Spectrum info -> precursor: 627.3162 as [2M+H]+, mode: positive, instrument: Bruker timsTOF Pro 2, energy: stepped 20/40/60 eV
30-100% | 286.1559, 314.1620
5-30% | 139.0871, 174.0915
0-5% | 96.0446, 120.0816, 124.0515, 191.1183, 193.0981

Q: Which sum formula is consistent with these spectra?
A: C16H19N5O2
Q: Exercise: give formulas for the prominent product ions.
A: 314.1620 C16H20N5O2+, 191.1183 C11H15N2O+, 174.0915 C11H12NO+, 139.0871 C7H11N2O+, 120.0816 C8H10N+
Q: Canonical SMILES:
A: CC1CC(NC(=O)Cc2cnnn2C)C(=O)N1c1ccccc1
